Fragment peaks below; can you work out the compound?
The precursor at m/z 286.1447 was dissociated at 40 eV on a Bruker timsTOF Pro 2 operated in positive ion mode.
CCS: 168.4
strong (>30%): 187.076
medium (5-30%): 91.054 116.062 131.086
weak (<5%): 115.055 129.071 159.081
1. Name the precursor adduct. [M+H]+
2. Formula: C17H19NO3
3. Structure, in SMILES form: C#CCC(CO)NC(=O)c1oc2c(C)ccc(C)c2c1C
